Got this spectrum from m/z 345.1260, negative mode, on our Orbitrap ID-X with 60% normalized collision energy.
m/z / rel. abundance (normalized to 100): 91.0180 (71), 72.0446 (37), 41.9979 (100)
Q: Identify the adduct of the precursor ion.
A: [M-H]-
Q: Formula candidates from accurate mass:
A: C10H21ClF2N6O3 (+0.3 ppm), C18H19FN2O4 (+1.1 ppm), C13H29Cl2N2O2P (-3.2 ppm); 38 CHNOPSFCl formulas within 5 ppm
Q: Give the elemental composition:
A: C18H19FN2O4
Q: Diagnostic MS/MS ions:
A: 41.9979 = cyanate
Q: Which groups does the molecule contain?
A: alcohol; urea; benzene ring; aryl fluoride
Q: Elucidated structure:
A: CC(O)(CNC(=O)NCc1ccc(F)cc1)c1ccc2c(c1)OCO2
